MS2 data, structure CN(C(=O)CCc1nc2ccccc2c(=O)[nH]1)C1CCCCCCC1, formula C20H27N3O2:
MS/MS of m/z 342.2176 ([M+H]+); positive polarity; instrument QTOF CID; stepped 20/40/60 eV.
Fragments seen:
130.0659 4
132.0453 5
142.1595 21 C9H20N+
155.0614 3 C10H7N2+
173.0714 55 C10H9N2O+
201.0668 100 C11H9N2O2+
232.1088 3 C12H14N3O2+
342.2181 31 C20H28N3O2+
